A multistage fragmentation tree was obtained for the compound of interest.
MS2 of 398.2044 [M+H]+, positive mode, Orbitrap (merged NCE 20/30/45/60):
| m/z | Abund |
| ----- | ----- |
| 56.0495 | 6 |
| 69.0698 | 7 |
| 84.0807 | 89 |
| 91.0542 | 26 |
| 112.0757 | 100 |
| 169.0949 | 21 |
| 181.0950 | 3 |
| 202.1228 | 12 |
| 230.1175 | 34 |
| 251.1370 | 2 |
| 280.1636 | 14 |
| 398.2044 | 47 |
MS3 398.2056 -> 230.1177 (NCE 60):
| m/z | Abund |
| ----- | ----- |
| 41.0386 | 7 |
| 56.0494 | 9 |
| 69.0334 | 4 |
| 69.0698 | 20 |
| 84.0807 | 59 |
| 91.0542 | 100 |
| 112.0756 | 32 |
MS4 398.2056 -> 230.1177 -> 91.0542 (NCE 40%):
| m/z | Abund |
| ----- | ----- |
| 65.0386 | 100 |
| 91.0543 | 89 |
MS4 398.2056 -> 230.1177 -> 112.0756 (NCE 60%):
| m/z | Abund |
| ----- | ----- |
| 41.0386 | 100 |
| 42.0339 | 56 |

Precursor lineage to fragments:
C20H27F3N3O2+ -(C6H11F3N2)-> C14H16NO2+ -(C7H9NO2)-> C7H7+
C20H27F3N3O2+ -(C6H11F3N2)-> C14H16NO2+ -(C8H6O)-> C6H10NO+
Formula: C20H26F3N3O2
Smiles: O=C(Cc1ccccc1)N1CCCC(C(=O)N2CCN(CC(F)(F)F)CC2)C1
